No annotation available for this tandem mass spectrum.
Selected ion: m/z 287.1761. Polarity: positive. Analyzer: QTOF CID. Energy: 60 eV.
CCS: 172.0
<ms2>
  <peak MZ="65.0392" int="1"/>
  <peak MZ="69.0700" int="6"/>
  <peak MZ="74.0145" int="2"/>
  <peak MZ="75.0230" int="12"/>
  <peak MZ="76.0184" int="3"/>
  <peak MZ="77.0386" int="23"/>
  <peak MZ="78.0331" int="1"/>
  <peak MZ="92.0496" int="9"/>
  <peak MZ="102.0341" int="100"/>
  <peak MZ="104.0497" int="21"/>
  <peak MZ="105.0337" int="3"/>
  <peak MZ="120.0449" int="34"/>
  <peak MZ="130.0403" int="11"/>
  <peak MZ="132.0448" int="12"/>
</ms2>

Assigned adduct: [M+H]+. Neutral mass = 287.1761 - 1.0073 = 286.1688 Da.
At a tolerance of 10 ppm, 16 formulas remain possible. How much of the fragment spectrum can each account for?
C10H22N8S 0.0 ppm, 31%
C14H23FN2O3 -1.6 ppm, 16%
C17H22N2O2 +2.4 ppm, 93%
C12H23ClN6 +5.4 ppm, 30%
C10H19FN8O +7.8 ppm, 46%
The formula C17H22N2O2 best accounts for the observed fragments, at +2.4 ppm and RDBE 8.
My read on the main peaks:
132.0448 C8H6NO+, loss of C9H17NO
120.0449 C7H6NO+, loss of C10H17NO
104.0497 C7H6N+, loss of C10H17NO2
102.0341 C7H4N+, loss of C10H19NO2
77.0386 C6H5+, loss of C11H18N2O2; phenyl
Possible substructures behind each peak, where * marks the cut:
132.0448 *COc1ccccc1C#N
120.0449 *Oc1ccccc1C#N
104.0497 *c1ccccc1C#N
102.0341 *c1ccccc1C#N
Compound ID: 2-(2-cyanophenoxy)-N-cyclooctylacetamide; molecular formula C17H22N2O2; SMILES N(C(=O)COc1ccccc1C#N)C1CCCCCCC1
